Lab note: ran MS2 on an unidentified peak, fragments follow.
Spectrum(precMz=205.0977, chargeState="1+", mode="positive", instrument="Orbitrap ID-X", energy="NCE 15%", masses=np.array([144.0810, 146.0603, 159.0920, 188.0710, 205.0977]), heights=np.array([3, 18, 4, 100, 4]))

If [M+H]+ is correct, the neutral compound is 205.0977 - 1.0073 = 204.0904 Da.
At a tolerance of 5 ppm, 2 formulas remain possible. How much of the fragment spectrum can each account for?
C11H12N2O2 +2.7 ppm, 100%
C8H13FN2O3 -2.9 ppm, 0%
Formula C11H12N2O2 matches the most product ion signal (+2.7 ppm, 7 rings plus double bonds).
Product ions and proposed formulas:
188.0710 C11H10NO2+, loss of ammonia (H3N)
159.0920 C10H11N2+, loss of formic acid (or H2O + CO) (CH2O2); tryptophan immonium
Structural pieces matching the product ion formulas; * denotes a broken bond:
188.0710 *C(Cc1c[nH]c2ccccc12)C(=O)O
159.0920 *C(N)Cc1c[nH]c2ccccc12
Our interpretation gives tryptophan (C11H12N2O2): NC(Cc1c[nH]c2ccccc12)C(=O)O
What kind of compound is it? Indoles and derivatives / Indolyl carboxylic acids and derivatives
What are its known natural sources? Atractylodes lancea, Solanum lycopersicum and others
